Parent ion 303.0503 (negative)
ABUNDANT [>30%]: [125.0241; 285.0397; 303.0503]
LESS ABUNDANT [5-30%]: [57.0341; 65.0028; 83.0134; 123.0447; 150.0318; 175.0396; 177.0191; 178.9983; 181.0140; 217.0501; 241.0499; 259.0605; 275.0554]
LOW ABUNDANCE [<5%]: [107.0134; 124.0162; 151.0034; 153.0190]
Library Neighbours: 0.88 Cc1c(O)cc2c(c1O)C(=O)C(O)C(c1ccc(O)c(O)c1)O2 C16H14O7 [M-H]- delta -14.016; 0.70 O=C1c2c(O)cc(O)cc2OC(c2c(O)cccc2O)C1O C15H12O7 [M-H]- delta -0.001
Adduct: [M-H]-
Formula: C15H12O7
Fragments: 285.0397 C15H9O6-; 275.0554 C14H11O6-; 178.9983 C8H3O5-; 177.0191 C9H5O4-; 125.0241 C6H5O3-
Smiles: O=C1c2c(O)cc(O)cc2OC(c2ccc(O)c(O)c2)C1O
Name: Taxifolin
Reported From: Silybum marianum, Pinus sylvestris, among others
Instrument: Orbitrap ID-X
Collision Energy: stepped or merged NCE 15/20/30/60
